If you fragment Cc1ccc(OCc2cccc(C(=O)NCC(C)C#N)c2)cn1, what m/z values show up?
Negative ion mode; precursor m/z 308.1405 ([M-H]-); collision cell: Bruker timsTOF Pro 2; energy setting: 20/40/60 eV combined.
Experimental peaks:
  107.038 = 0.08 C6H5NO-
  108.045 = 0.09 C6H6NO-
  120.045 = 0.03 C7H6NO-
  133.053 = 0.06 C8H7NO-
  148.040 = 0.04 C8H6NO2-
  198.093 = 0.02 C13H12NO-
  200.095 = 0.29 C12H12N2O-
  223.088 = 0.03 C14H11N2O-
  241.098 = 0.74 C14H13N2O2-
  308.141 = 1.00 C18H18N3O2-
CCS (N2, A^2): 185.8
